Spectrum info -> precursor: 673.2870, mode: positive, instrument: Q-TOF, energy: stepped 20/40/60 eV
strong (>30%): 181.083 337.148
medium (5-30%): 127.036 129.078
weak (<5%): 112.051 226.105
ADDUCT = [2M+H]+
NEUTRAL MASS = 336.1398
FORMULA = C16H18F2N4O2
RDBE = 9
SMILES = O=C(NCCc1n[nH]c(=O)[nH]1)C1(c2ccc(F)cc2F)CCCC1
